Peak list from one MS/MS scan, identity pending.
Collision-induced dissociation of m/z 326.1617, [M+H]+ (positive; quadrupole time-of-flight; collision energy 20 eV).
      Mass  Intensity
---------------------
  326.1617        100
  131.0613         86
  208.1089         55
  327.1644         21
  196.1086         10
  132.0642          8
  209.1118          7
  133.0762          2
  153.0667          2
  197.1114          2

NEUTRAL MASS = 325.1539
FORMULA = C17H19N5O2
GROUPS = amide, tertiary amine, benzene ring, piperazine, imidazole
SMILES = Cc1cc(C(=O)N2CCN(Cc3nc4ccccc4[nH]3)CC2)on1
NAME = 2-{[4-(3-methyl-1,2-oxazole-5-carbonyl)piperazin-1-yl]methyl}-1H-1,3-benzodiazole
